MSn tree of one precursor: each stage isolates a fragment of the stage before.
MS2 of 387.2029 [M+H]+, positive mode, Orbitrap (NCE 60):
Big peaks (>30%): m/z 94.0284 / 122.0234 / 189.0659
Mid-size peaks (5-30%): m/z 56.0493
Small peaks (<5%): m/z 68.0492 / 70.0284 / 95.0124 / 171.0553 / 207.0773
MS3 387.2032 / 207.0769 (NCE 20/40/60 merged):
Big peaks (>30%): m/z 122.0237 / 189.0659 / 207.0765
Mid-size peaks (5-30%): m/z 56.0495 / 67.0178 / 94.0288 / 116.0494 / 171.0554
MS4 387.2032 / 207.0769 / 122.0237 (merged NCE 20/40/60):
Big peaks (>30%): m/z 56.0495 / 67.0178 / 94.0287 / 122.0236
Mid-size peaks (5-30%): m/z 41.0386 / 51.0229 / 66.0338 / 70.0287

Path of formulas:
C20H27N4O4+, minus C10H16N2O gives C10H11N2O3+, minus C4H7NO gives C6H4NO2+
Deduce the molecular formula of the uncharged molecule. C20H26N4O4. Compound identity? (3R,5R)-1-[2-(cyclohexyloxy)pyridine-4-carbonyl]-5-(5-ethyl-1,3,4-oxadiazol-2-yl)pyrrolidin-3-ol. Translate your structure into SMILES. CCc1nnc(C2CC(O)CN2C(=O)c2ccnc(OC3CCCCC3)c2)o1.
